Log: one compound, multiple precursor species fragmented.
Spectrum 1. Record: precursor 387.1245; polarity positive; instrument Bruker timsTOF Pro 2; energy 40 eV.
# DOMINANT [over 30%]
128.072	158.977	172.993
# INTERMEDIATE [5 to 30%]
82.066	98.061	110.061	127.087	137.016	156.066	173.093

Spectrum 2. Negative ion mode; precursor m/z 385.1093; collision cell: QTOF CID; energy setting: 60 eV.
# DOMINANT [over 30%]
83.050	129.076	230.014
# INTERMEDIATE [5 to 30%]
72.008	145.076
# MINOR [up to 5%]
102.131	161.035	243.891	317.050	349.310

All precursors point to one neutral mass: 386.1172 from 387.1245 as [M+H]+; 386.1166 from 385.1093 as [M-H]-.
Formula: C18H24Cl2N2O3
Fragments: from the [M-H]- precursor, 230.014 C10H10Cl2NO-; 83.050 C5H7O-; 72.008 C2H2NO2-
Smiles: CCC(CC)(NC(=O)C1CCC(C(=O)O)NC1)c1ccc(Cl)c(Cl)c1
